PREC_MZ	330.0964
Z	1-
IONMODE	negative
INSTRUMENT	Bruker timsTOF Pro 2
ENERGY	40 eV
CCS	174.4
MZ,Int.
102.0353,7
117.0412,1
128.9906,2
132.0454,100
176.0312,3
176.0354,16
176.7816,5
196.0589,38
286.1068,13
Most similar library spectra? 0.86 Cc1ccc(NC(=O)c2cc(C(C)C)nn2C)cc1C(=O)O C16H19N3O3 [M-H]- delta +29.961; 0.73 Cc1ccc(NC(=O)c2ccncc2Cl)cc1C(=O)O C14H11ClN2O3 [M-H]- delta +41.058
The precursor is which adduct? [M-H]-
Formula: C15H16F3NO4
Major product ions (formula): 196.0589 C7H9F3NO2-, 176.0354 C9H6NO3-, 132.0454 C8H6NO-
Proposed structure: O=C(O)c1cccc(CNC(=O)C2(C(F)(F)F)CCOCC2)c1
